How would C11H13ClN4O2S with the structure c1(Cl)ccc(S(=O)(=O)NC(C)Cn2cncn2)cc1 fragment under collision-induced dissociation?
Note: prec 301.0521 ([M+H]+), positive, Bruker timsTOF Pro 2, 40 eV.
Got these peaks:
|mz|RA|
|---|---|
|70.040|234|
|75.023|43|
|111.000|1000|
|139.006|79|
|174.962|124|
Collision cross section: 165.3
